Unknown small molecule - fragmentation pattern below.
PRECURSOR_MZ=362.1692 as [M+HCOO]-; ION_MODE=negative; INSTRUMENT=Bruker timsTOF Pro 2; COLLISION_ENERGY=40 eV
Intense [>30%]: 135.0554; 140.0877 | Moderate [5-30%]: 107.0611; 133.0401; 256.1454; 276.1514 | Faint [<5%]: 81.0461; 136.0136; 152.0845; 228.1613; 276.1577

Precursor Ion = C16H23F3N3O3-
Fragments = 140.0877 C8H11FN-; 135.0554 C7H7N2O-; 133.0401 C7H5N2O-
Formula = C15H22F3N3O
Rdbe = 5
Groups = amide, pyrazole, trifluoromethyl
Smiles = C(=O)(CCc1ccnn1C)NC1CCCCC1CC(F)(F)F
